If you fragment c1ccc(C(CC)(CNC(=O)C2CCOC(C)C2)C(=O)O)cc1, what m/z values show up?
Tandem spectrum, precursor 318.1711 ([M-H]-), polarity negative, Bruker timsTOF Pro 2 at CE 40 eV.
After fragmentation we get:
98.0613=24
112.0765=7
124.0762=4
142.0872=100
